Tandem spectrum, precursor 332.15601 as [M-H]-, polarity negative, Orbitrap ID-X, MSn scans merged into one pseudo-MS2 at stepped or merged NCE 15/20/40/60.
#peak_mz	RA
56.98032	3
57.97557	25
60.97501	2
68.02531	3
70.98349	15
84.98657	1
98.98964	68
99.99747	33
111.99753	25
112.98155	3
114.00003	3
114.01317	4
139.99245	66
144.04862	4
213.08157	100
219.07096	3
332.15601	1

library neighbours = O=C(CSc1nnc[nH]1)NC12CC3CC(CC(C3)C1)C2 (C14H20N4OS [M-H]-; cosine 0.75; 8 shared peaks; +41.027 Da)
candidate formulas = C17H29Cl2NO (+2.0 ppm), C16H29ClNO2P (+2.5 ppm), C16H23N5OS (+2.9 ppm), C14H25FN3O3P (+4.6 ppm); 18 CHNOPSFCl formulas within 5 ppm
formula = C16H23N5OS
fragments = 213.08157 C8H13N4OS-; 139.99245 C4H2N3OS-; 98.98964 C2HN3S-
smiles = N(C(=O)CSc1nncn1NCc1ccc(C)cc1)C(C)(C)C
